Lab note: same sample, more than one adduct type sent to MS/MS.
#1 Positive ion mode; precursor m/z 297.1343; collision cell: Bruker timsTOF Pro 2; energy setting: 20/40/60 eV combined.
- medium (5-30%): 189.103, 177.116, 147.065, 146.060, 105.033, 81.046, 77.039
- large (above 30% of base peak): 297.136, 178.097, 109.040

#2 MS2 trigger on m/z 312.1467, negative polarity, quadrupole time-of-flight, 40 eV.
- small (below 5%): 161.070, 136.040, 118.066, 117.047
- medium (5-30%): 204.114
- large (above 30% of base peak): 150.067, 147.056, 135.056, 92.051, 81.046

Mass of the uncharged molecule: 313.1536 from 297.1343 as [M+H-NH3]+; 313.1540 from 312.1467 as [M-H]-.
Q: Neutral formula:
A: C16H19N5O2
Q: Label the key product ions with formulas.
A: from the [M-H]- precursor, 150.067 C7H8N3O-, 147.056 C8H7N2O-, 135.056 C7H7N2O-, 92.051 C6H6N-, 81.046 C4H5N2-
Q: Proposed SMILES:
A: Cc1nc(C(=O)N2CCN(c3ccc(C(N)=O)cc3)CC2)c[nH]1
